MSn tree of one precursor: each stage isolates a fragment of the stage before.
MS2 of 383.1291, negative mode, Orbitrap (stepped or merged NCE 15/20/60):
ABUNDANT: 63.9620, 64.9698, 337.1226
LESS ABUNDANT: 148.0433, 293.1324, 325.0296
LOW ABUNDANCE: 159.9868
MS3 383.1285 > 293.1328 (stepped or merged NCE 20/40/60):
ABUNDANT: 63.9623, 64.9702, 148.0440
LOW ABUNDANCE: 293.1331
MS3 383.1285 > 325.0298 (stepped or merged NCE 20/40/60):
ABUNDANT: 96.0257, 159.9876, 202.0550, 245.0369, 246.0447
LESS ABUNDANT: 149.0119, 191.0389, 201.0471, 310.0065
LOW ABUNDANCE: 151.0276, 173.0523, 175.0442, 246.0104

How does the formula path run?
C17H23N2O6S- -(C2H2O4)-> C15H21N2O2S-
C17H23N2O6S- -(CH14O2)-> C16H9N2O4S-
What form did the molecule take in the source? [M+HCOO]-
What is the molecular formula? C16H22N2O4S
Report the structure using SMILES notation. O=C(O)C1CCCN(S(=O)(=O)N(Cc2ccccc2)C2CC2)C1
